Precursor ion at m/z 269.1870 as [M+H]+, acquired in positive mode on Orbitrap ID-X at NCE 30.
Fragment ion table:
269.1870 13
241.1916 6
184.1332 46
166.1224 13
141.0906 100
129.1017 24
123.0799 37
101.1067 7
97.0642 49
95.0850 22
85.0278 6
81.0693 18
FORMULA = C14H24N2O3
FRAGMENTS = 184.1332 C10H18NO2+; 166.1224 C10H16NO+; 141.0906 C8H13O2+; 129.1017 C6H13N2O+; 123.0799 C8H11O+; 97.0642 C6H9O+; 95.0850 C7H11+; 81.0693 C6H9+
RDBE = 4
SMILES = C(=O)(CCC1CCCCO1)N1CCNC(=O)C1CC
